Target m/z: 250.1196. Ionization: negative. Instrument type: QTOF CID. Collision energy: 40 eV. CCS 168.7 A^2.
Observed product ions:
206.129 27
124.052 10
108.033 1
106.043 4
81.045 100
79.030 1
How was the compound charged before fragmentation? [M-H]-
Neutral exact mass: 251.1270
Precursor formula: C12H16N3O3-
Formula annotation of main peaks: 206.129 C11H16N3O-, 124.052 C5H6N3O-, 106.043 C5H4N3-, 81.045 C4H5N2-
m/z 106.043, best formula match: C5H4N3-
Which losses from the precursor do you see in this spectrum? CO2 (carbon dioxide) to 206.129
Neutral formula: C12H17N3O3
Anyone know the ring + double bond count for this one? 6
Substructures: carboxylic acid, amide, piperidine, pyrazole
What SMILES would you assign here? Cc1c[nH]nc1C(=O)N1CCCCC1CC(=O)O
